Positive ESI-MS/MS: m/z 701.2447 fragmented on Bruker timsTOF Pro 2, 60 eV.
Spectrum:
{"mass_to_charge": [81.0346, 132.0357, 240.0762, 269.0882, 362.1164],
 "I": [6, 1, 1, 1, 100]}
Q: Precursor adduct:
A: [2M+Na]+
Q: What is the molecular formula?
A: C20H18FNO3
Q: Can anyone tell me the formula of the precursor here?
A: C40H36F2N2NaO6+
Q: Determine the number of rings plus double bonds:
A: 12
Q: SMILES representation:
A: O=C(COc1ccccc1)N(Cc1ccco1)Cc1ccccc1F
